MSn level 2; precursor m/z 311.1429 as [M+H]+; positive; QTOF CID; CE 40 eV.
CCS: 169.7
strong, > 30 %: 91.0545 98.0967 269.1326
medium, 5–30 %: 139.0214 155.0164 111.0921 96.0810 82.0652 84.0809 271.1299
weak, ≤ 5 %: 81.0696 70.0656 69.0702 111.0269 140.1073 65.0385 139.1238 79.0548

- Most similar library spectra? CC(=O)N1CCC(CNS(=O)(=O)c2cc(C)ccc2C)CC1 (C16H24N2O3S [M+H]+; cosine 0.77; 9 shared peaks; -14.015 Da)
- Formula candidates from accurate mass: C13H16F2N6O (+0.8 ppm), C15H20ClFN4 (-1.4 ppm), C15H22N2O3S (+1.6 ppm), C20H19FO2 (-4.1 ppm); 37 CHNOPSFCl formulas within 10 ppm
- What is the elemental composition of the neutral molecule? C15H22N2O3S
- What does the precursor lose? C2H2O (ketene) to 269.1326
- Structure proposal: CC(=O)N1CCCC(CNS(=O)(=O)c2ccc(C)cc2)C1
